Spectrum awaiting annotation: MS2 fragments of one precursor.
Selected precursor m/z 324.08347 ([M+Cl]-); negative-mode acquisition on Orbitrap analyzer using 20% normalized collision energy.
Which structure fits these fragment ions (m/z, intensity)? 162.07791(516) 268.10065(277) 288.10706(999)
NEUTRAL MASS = 289.1150
PRECURSOR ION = C11H14ClF3N5O-
FRAGMENTS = 288.10706 C11H13F3N5O-; 268.10065 C11H12F2N5O-; 162.07791 C7H8N5-
NEUTRAL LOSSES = ClH (hydrogen chloride) to 288.10706
FORMULA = C11H14F3N5O
RDBE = 6
GROUPS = alcohol, pyrazole, pyrimidine, trifluoromethyl
SMILES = Cc1nc(NC(CO)CC(F)(F)F)c2cnn(C)c2n1
